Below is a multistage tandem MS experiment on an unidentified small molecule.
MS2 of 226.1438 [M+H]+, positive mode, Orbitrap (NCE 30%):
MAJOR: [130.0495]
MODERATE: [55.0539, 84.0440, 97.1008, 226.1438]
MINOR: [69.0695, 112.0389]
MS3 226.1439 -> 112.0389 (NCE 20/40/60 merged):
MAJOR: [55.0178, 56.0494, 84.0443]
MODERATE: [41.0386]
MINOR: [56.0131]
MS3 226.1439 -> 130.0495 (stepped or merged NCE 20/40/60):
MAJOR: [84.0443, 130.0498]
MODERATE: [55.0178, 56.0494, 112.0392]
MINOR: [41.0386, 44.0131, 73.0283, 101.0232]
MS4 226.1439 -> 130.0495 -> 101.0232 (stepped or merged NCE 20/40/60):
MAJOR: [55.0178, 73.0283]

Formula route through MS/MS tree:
C12H20NO3+ -(C7H14O)-> C5H6NO2+
C12H20NO3+ -(C7H12)-> C5H8NO3+ -(CH3N)-> C4H5O3+
Formula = C12H19NO3
Smiles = O=C(O)C1CC(=O)N(C2CCCCCC2)C1
